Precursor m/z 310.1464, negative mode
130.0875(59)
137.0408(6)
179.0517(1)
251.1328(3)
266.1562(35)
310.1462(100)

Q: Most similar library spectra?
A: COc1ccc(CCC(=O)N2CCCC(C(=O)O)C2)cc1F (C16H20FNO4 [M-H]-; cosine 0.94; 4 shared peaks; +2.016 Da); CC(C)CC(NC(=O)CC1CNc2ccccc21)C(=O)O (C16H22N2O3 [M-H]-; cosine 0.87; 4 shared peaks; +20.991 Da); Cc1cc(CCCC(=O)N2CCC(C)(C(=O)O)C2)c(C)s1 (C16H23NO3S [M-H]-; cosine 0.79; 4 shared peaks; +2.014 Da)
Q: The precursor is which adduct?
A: [M-H]-
Q: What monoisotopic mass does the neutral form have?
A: 311.1533
Q: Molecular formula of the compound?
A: C16H22FNO4
Q: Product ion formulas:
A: 266.1562 C15H21FNO2-, 251.1328 C14H18FNO2-, 137.0408 C8H6FO-, 130.0875 C6H12NO2-
Q: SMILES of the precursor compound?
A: COc1ccc(CCC(=O)NC(C)(C(=O)O)C(C)C)cc1F
Q: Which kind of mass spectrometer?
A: Bruker timsTOF Pro 2
Q: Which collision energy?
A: 20 eV
Q: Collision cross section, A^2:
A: 175.4
